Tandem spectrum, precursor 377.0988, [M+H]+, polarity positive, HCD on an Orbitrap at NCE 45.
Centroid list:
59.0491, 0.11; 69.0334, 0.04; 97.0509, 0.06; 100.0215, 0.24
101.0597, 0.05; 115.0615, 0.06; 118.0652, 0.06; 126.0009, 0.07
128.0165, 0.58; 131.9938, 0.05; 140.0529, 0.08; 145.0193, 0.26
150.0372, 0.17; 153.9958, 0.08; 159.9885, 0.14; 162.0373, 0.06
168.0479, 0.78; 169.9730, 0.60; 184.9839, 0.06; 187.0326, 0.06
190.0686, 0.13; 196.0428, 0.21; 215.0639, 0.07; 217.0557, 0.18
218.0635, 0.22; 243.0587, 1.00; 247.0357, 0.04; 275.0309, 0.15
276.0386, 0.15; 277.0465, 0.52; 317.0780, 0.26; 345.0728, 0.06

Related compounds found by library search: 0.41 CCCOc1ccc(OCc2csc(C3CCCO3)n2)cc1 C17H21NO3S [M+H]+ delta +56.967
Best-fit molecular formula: C18H20N2O3S2
The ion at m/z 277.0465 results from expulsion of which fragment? C5H8O2
Which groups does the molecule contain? ester, methoxy, thioether, benzene ring, pyrimidine
Assigned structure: CCC(Sc1nc2c(c(=O)n1-c1ccc(C)cc1)SCC2)C(=O)OC
